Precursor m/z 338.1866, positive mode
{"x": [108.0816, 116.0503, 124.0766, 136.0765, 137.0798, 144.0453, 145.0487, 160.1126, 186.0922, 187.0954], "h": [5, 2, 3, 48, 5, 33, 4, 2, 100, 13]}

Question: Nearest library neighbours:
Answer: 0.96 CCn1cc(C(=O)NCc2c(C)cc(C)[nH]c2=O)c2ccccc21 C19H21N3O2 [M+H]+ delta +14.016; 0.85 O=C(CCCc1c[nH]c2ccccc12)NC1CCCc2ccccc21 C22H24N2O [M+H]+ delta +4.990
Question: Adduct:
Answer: [M+H]+
Question: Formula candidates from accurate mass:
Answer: C20H23N3O2 (+0.9 ppm), C15H23F4N3O (+4.7 ppm), C14H28ClN3O4 (+7.4 ppm), C17H27N3O2S (-9.1 ppm), C8H20F5N9 (+9.3 ppm); 30 CHNOPSFCl formulas within 10 ppm
Question: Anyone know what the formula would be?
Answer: C20H23N3O2
Question: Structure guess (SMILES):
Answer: CCCn1cc(C(=O)NCc2c(C)cc(C)[nH]c2=O)c2ccccc21
Question: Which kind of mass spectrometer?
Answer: Bruker timsTOF Pro 2
Question: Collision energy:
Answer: 40 eV
Question: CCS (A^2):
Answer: 186.8
